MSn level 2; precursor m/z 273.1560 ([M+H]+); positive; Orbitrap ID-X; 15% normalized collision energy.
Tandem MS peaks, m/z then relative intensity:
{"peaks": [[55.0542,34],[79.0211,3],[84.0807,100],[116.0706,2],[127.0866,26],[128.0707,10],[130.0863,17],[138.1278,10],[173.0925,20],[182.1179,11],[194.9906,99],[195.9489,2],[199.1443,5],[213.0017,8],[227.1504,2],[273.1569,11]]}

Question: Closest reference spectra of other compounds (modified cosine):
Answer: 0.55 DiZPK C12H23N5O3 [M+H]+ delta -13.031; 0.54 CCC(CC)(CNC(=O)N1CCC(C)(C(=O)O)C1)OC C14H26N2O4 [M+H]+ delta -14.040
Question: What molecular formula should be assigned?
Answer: C11H20N4O4
Question: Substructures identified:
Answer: carboxylic acid, primary amine, carbamate
Question: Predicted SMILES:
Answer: CC1(CCOC(=O)NCCCCC(N)C(=O)O)N=N1
